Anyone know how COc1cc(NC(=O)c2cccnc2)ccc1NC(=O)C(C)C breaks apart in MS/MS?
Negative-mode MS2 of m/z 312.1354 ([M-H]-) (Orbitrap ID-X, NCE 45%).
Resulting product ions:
strong, >30%: m/z 227.0689 [C12H9N3O2-], 254.0561 [C13H8N3O3-]
medium, 5-30%: m/z 149.0348, 175.0140, 219.0765 [C11H11N2O3-], 226.0612 [C12H8N3O2-], 296.1029 [C16H14N3O3-], 297.1107 [C16H15N3O3-], 312.1342 [C17H18N3O3-]
weak, <5%: m/z 201.0660 [C11H9N2O2-], 233.0918 [C12H13N2O3-], 254.1049
